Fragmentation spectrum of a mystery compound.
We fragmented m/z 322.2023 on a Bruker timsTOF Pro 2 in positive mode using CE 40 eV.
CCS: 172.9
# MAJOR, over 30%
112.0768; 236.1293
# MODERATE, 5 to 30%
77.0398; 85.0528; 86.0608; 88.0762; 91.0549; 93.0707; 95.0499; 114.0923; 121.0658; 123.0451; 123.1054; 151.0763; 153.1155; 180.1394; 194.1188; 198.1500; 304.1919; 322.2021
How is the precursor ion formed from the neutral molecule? [M+H]+
Molecular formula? C18H27NO4
Top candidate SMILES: COc1ccccc1OCCN1CCOCC1C1CCCC1O
